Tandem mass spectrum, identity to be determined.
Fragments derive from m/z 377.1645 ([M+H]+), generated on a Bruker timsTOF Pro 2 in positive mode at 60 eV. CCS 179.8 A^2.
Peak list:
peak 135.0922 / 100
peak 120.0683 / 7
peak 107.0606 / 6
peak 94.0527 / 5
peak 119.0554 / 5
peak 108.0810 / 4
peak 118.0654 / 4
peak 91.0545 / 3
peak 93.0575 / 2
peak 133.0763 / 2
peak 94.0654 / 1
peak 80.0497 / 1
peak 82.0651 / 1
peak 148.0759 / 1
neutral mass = 376.1569
precursor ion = C18H25N4O3S+
fragments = 135.0922 C8H11N2+; 120.0683 C7H8N2+; 108.0810 C7H10N+; 107.0606 C6H7N2+; 94.0527 C5H6N2+
diagnostic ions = 91.0545 = benzyl/tropylium
formula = C18H24N4O3S
rdbe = 9
groups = amide, sulfonamide, benzene ring, imidazole
smiles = CNC(=O)c1cccc(CN(Cc2cn3c(n2)CCCC3)S(C)(=O)=O)c1
